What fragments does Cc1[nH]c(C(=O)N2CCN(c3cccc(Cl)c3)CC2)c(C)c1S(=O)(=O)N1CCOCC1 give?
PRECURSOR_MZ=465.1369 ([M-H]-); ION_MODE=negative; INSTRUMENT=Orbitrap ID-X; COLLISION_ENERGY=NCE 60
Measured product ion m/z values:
M/Z;INTENSITY;ion
41.998;9;CNO-
94.065;14;
126.011;32;
150.022;10;
152.026;8;
163.087;100;
195.069;6;C10H12ClN2-
243.080;46;
312.101;14;
315.113;50;
331.108;13;
396.078;7;C17H19ClN3O4S-
